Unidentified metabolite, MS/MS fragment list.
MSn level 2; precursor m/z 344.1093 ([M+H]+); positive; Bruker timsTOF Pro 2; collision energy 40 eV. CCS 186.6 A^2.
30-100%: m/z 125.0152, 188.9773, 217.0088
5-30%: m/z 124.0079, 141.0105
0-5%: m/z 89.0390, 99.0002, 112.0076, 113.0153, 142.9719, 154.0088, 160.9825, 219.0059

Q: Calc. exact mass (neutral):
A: 343.1009
Q: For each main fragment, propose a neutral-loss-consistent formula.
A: 217.0088 C9H10ClO2S+; 188.9773 C7H6ClO2S+; 125.0152 C7H6Cl+
Q: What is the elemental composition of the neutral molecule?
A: C16H22ClNO3S
Q: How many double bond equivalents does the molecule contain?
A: 6
Q: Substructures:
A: amide, sulfone, benzene ring, aryl chloride
Q: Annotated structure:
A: CCCC1(C(=O)NCc2cc(Cl)cc(S(=O)(=O)CC)c2)CC1
